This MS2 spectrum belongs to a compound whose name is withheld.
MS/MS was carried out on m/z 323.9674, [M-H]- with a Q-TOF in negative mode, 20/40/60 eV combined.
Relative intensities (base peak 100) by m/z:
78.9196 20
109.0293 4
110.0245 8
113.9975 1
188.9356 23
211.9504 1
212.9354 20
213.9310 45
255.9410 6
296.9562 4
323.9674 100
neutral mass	324.9750
precursor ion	C13H8BrFNO3-
diagnostic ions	78.9196 = bromide
formula	C13H9BrFNO3
smiles	O=C(NC1COc2cc(F)c(Br)cc21)c1ccco1
name	N-(5-bromo-6-fluoro-2,3-dihydro-1-benzofuran-3-yl)furan-2-carboxamide
